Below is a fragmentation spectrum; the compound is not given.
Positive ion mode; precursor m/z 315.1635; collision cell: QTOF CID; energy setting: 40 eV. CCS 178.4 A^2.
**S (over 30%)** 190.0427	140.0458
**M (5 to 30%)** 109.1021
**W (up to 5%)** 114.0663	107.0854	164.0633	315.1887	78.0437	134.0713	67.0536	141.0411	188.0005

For [M+H-H2O]+ the neutral molecule weighs 315.1635 + 17.0033 = 332.1668.
Formula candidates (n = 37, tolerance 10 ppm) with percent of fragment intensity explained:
C15H26FN2O3P +0.8 ppm, 65%
C14H22F2N4O3 +2.4 ppm, 99%
C9H23ClF2N8O +5.0 ppm, 96%
Since C14H22F2N4O3 explains more fragment intensity than any rival, it was chosen (+2.4 ppm, RDBE 5).
Product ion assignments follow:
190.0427 C6H6F2N3O2+, loss of C8H15N
140.0458 C5H6N3O2+, loss of C9H15F2N
109.1021 C8H13+, loss of C6H8F2N4O2
The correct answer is 3-[5-(difluoromethoxy)-1-methyl-1H-pyrazol-3-yl]-1-[(1-hydroxycycloheptyl)methyl]urea, C14H22F2N4O3, SMILES Cn1nc(NC(=O)NCC2(O)CCCCCC2)cc1OC(F)F.
